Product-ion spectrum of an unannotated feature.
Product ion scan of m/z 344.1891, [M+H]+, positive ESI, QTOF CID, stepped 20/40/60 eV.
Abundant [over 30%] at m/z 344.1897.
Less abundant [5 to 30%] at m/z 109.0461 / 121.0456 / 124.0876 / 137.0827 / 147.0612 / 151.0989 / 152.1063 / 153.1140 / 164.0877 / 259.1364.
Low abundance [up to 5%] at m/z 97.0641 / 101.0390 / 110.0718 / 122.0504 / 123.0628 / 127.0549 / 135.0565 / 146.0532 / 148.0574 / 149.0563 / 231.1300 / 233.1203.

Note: [M+H]+ assumed; M = 344.1891 - 1.0073 = 343.1818 Da.
Taking C18H22FN5O from the 35 candidates at 10 ppm (+2.9 ppm error, RDBE 10).
My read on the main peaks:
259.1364 C14H16FN4+, loss of C4H7NO
164.0877 C10H11FN+, loss of C8H12N4O
153.1140 C7H13N4+, loss of C11H10FNO
148.0574 C9H7FN+, loss of C9H16N4O
147.0612 C10H8F+, loss of C8H15N5O
146.0532 C10H7F+, loss of C8H16N5O
137.0827 C6H9N4+, loss of C12H14FNO
121.0456 C8H6F+, loss of C10H17N5O
109.0461 C7H6F+, loss of C11H17N5O; fluorobenzyl
Fragment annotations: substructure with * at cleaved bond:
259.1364 *C(c1ccc(F)cc1)N1CCn2c(CC)nnc2C1
153.1140 *N1CCn2c(CC)nnc2C1
137.0827 *Cc1nnc2n1CCN(*)C2
109.0461 *C(*)c1ccc(F)cc1
Identified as N-cyclopropyl-2-{3-ethyl-5H,6H,7H,8H-[1,2,4]triazolo[4,3-a]pyrazin-7-yl}-2-(4-fluorophenyl)acetamide (C18H22FN5O); SMILES: C1Cn2c(CC)nnc2CN1C(C(=O)NC1CC1)c1ccc(F)cc1
